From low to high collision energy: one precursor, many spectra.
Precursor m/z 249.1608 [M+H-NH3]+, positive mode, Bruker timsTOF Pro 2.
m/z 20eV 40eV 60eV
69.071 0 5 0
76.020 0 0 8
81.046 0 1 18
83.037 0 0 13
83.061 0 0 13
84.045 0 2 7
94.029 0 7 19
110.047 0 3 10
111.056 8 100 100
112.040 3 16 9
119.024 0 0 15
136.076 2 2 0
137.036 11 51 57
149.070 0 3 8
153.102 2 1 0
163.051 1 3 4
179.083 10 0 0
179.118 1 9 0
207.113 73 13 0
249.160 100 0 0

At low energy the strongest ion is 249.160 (C14H21N2O2+), but at high energy 111.056 (C5H7N2O+) outgrows it.
- Main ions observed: 207.113 C11H15N2O2+; 179.083 C9H11N2O2+; 137.036 C6H5N2O2+; 119.024 C6H3N2O+; 111.056 C5H7N2O+; 110.047 C5H6N2O+; 94.029 C5H4NO+; 83.061 C4H7N2+
- What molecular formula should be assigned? C14H23N3O2
- Propose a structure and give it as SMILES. CCCOc1cncc(NC(=O)C(C)(N)CCC)c1
